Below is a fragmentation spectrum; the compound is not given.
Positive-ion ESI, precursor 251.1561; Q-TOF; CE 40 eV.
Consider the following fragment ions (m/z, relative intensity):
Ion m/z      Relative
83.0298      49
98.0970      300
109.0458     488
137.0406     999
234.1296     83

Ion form [M+H]+; neutral M computed as 251.1561 - 1.0073 = 250.1488.
Of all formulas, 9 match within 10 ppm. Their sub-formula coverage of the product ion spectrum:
C11H20F2N2O2 -1.8 ppm, 100%
C14H19FN2O +2.7 ppm, 100%
C14H22N2S -6.2 ppm, 72%
C17H18N2 +7.3 ppm, 20%
C7H16F2N8 +8.9 ppm, 22%
Fragment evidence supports C14H19FN2O and C11H20F2N2O2 equally; accepted formula C14H19FN2O at +2.7 ppm with RDBE 6.
Working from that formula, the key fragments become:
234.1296 C14H17FNO+, loss of ammonia (H3N)
137.0406 C8H6FO+, loss of C6H14N2
109.0458 C7H6F+, loss of C7H14N2O; fluorobenzyl
98.0970 C6H12N+, loss of C8H8FNO
Fragment-to-structure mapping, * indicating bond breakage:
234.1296 *CCC(C)C(C*)NC(=O)c1ccc(C)c(F)c1
137.0406 *C(=O)c1ccc(C)c(F)c1
109.0458 *c1ccc(C)c(F)c1
98.0970 *C1CNCCC1C
The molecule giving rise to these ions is Cc1ccc(C(=O)NC2CNCCC2C)cc1F (C14H19FN2O).
